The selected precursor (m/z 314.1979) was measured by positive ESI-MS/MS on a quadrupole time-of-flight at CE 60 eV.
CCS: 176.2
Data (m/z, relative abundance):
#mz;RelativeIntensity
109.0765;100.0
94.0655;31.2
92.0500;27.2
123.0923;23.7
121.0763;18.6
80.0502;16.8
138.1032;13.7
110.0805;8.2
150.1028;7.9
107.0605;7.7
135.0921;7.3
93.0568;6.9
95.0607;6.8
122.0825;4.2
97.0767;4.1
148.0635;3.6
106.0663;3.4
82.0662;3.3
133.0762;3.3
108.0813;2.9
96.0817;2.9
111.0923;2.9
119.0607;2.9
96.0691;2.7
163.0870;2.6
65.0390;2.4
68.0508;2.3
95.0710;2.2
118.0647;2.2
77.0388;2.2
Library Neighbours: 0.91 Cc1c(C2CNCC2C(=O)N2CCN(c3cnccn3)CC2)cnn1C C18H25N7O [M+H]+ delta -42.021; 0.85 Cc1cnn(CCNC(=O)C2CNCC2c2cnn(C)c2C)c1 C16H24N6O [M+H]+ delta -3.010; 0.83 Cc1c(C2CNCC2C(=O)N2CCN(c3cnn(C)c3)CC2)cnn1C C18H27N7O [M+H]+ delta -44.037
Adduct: [M+H]+
Neutral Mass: 313.1903
Formula: C17H23N5O
Fragments: 150.1028 C8H12N3+, 138.1032 C7H12N3+, 123.0923 C7H11N2+, 121.0763 C7H9N2+, 109.0765 C6H9N2+, 94.0655 C6H8N+, 92.0500 C6H6N+, 80.0502 C5H6N+
Smiles: Cc1c(C2CNCC2C(=O)N(C)Cc2cccnc2)cnn1C
Name: (3R,4S)-4-(1,5-dimethyl-1H-pyrazol-4-yl)-N-methyl-N-[(pyridin-3-yl)methyl]pyrrolidine-3-carboxamide
